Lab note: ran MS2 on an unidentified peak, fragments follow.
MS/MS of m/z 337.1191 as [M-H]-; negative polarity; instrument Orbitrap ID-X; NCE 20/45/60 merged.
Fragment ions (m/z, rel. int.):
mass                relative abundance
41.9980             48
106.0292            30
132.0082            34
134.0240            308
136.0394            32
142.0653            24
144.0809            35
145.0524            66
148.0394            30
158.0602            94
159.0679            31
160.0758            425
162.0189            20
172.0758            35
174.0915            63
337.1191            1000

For [M-H]- the neutral molecule weighs 337.1191 + 1.0073 = 338.1264.
Mass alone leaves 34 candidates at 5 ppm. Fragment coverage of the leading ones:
C19H18N2O4 -0.8 ppm, 100%
C14H19ClN6O2 +1.7 ppm, 100%
C13H19N6O3P +2.2 ppm, 100%
Equal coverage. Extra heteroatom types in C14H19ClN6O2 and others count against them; C19H18N2O4 stands (-0.8 ppm, RDBE 12).
Going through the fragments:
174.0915 C11H12NO-, loss of C8H5NO3
160.0758 C10H10NO-, loss of C9H7NO3
158.0602 C10H8NO-, loss of C9H9NO3
145.0524 C9H7NO-, loss of C10H10NO3
144.0809 C10H10N-, loss of C9H7NO4
134.0240 C7H4NO2-, loss of C12H13NO2
41.9980 CNO-, loss of C18H17NO3; cyanate
Which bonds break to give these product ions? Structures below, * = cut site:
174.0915 *CN1C(=O)C(C)(C)c2ccccc21
160.0758 *N1C(=O)C(C)(C)c2ccccc21
158.0602 *N1C(=O)C(C)(C)c2ccccc21
134.0240 *Nc1ccc2c(c1)OCO2
Output: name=N-(2H-1,3-BENZODIOXOL-5-YL)-2-(3,3-DIMETHYL-2-OXO-2,3-DIHYDRO-1H-INDOL-1-YL)ACETAMIDE; formula=C19H18N2O4; smiles=CC1(C)C(=O)N(CC(=O)Nc2ccc3c(c2)OCO3)c2ccccc21
